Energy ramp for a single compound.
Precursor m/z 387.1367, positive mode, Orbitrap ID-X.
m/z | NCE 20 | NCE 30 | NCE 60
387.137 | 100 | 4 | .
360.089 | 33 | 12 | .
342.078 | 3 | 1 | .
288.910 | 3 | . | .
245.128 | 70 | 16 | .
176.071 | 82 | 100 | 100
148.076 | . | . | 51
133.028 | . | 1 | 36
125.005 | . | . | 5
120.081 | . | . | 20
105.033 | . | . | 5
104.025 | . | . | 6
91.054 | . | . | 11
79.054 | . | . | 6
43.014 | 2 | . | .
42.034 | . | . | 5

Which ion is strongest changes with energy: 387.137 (C20H23N2O4S+) at the low end, 176.071 (C10H10NO2+) at the high end.
Q: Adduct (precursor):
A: [M+H]+
Q: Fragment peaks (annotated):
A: 245.128 C14H17N2O2+, 176.071 C10H10NO2+, 148.076 C9H10NO+, 133.028 C8H5O2+, 120.081 C8H10N+, 91.054 C7H7+
Q: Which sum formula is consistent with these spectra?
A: C20H22N2O4S
Q: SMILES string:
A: CN(C)C(=O)c1cccc(C(=O)NC2CC(S(=O)(=O)c3ccccc3)C2)c1
